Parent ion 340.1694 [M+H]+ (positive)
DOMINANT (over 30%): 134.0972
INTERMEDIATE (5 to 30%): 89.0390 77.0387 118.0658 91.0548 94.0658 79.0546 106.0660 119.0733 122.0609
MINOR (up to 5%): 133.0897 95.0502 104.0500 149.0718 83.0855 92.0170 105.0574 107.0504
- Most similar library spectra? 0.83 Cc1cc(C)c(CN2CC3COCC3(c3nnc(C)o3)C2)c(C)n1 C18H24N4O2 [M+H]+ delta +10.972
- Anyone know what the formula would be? C16H25N3O3S
- Assign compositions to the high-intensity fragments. 122.0609 C7H8NO+; 118.0658 C8H8N+; 106.0660 C7H8N+; 94.0658 C6H8N+; 91.0548 C7H7+; 89.0390 C7H5+; 79.0546 C6H7+; 77.0387 C6H5+
- Marker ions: 91.0548 = benzyl/tropylium; 77.0387 = phenyl
- Functional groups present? sulfonamide, urea, benzene ring
- Inferred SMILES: CN(C)S(=O)(=O)c1ccc(CNC(=O)NC2CCCCC2)cc1
- Which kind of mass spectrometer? Bruker timsTOF Pro 2
- CE: 60 eV
- Collision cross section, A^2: 183.4
